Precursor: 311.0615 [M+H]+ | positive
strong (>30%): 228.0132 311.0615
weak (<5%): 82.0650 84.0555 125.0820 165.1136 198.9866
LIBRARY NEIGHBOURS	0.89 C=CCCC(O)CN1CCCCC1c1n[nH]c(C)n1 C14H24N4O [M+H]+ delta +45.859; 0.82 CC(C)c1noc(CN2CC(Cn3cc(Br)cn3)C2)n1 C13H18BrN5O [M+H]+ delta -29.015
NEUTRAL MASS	310.0542
FORMULA	C11H15BrN6
FRAGMENTS	228.0132 C8H11BrN3+
RDBE	7
SMILES	C(c1ncnn1C)N1CC(Cn2cc(Br)cn2)C1
INSTRUMENT	Orbitrap ID-X
COLLISION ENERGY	NCE 20%
